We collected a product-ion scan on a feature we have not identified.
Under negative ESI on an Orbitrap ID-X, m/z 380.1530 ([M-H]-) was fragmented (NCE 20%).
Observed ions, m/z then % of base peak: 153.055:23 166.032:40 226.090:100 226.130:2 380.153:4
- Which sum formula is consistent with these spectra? C19H27NO5S
- Key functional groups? carboxylic acid, ester, amide, thiophene
- Give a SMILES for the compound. CCc1c(C)sc(NC(=O)C2CCCCC2C(=O)O)c1C(=O)OC(C)C
